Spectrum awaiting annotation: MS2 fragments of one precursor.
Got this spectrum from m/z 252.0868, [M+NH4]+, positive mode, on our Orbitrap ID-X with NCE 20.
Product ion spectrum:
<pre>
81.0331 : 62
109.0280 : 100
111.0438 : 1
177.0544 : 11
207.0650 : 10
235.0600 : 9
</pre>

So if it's [M+NH4]+, the molecule itself is 252.0868 - 18.0338 = 234.0530 Da.
5 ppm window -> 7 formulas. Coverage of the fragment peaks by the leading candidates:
C8H6F4N4 +0.5 ppm, 5%
C12H10O5 +0.6 ppm, 100%
C10H12F2O2S +1.6 ppm, 100%
C9H11FO6 -4.2 ppm, 32%
C7H11ClN4O3 +4.3 ppm, 32%
Tie-break: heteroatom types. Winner C12H10O5 (+0.6 ppm, RDBE 8); runner-up C10H12F2O2S needs more element kinds.
Formulas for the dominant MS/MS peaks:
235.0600 C12H11O5+, loss of ammonia from the adduct (H3N)
207.0650 C11H11O4+, loss of CH3NO
177.0544 C10H9O3+, loss of C2H5NO2
109.0280 C6H5O2+, loss of C6H9NO3
81.0331 C5H5O+, loss of C7H9NO4
Putative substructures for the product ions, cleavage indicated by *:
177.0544 *c1ccc(COCc2ccc(*)o2)o1
Output: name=Cirsiumaldehyde; formula=C12H10O5; smiles=O=Cc1ccc(COCc2ccc(C=O)o2)o1
